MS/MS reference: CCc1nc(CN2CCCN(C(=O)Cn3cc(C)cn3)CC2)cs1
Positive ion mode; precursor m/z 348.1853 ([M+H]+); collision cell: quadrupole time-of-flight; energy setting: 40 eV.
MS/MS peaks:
Intense (over 30%): 126.038
Moderate (5 to 30%): 220.091	70.996	95.061	248.086	226.138
Faint (up to 5%): 165.049	132.069
CCS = 177.2
